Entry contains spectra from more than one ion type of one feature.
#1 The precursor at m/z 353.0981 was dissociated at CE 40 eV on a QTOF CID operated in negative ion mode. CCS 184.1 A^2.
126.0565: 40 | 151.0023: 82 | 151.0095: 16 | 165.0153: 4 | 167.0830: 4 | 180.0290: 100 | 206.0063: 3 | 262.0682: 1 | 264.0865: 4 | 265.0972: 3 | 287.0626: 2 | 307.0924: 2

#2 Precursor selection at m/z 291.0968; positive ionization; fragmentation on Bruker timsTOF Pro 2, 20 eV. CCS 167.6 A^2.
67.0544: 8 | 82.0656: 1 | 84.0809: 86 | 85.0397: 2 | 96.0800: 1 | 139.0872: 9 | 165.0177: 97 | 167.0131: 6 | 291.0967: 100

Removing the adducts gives 308.0999 from 353.0981 as [M+HCOO]-; 308.1001 from 291.0968 as [M+H-H2O]+.
formula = C15H17FN2O2S
fragments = from the [M+HCOO]- precursor, 180.0290 C9H7FNS-; 151.0023 C8H4FS-; 126.0565 C6H8NO2-
smiles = O=C(NCc1cc2cc(F)ccc2s1)NCC1(CO)CC1
